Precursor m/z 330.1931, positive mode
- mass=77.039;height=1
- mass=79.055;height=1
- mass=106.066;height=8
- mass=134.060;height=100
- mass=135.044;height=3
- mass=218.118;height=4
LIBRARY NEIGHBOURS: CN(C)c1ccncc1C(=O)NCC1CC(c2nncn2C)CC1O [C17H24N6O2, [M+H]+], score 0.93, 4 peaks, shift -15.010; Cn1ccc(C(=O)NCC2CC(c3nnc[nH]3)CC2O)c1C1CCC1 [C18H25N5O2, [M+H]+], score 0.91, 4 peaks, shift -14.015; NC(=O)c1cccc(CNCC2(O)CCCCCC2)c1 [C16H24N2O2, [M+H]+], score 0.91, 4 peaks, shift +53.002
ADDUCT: [M+H]+
CANDIDATE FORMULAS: C17H23N5O2 (+2.0 ppm), C9H28ClN9S (-5.7 ppm), C14H24F5N3 (-9.8 ppm); 26 CHNOPSFCl formulas within 10 ppm
FORMULA: C17H23N5O2
FRAGMENTS: 218.118 C13H16NO2+; 134.060 C8H8NO+; 106.066 C7H8N+
SMILES: Cc1cc(C(=O)NCc2cnn(C)n2)ccc1NC(=O)CC(C)C
INSTRUMENT: Bruker timsTOF Pro 2
COLLISION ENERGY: 40 eV
CCS: 266.2
